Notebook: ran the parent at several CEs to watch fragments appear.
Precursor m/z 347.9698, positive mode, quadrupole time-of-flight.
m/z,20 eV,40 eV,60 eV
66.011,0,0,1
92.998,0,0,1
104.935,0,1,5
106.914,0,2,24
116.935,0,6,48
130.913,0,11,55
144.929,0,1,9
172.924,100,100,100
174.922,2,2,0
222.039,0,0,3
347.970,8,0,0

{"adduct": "[M+H]+", "formula": "C15H10BrNO2S", "name": "2-bromo-N-[2-(thiophen-2-yl)phenyl]furan-3-carboxamide", "smiles": "O=C(Nc1ccccc1-c1cccs1)c1ccoc1Br"}
